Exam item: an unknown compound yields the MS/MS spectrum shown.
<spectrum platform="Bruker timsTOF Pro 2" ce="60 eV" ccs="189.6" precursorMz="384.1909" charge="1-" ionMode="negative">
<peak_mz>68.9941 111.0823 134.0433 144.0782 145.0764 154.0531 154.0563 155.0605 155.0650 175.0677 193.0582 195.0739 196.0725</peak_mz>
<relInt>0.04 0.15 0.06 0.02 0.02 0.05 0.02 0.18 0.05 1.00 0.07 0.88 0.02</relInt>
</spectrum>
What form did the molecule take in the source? [M-H]-
Suggest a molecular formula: C19H26F3N3O2
What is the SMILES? Cc1nc2c(c(C(F)(F)F)n1)CC(C(=O)NCC1(CO)CCCCC1)CC2
